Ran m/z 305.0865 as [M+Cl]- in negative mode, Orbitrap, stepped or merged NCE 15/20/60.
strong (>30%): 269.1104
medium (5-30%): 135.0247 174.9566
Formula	C16H15FN2O
Smiles	c1cnccc1NC(=O)C1(c2ccc(F)cc2)CCC1
Name	1-(4-fluorophenyl)-N-(pyridin-4-yl)cyclobutane-1-carboxamide
